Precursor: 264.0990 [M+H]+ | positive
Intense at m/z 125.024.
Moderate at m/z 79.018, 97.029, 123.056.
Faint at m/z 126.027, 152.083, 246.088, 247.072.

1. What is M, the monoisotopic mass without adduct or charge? 263.0906
2. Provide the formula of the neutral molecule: C12H13N3O4
3. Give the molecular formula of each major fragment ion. 247.072 C12H11N2O4+, 246.088 C12H12N3O3+, 125.024 C6H5O3+, 123.056 C6H7N2O+, 97.029 C5H5O2+, 79.018 C5H3O+
4. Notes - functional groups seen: carboxylic acid, amide, furan, pyrazole
5. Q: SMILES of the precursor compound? CCc1cc(C(=O)NCc2ccc(C(=O)O)o2)n[nH]1
6. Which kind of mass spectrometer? Bruker timsTOF Pro 2
7. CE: stepped 20/40/60 eV
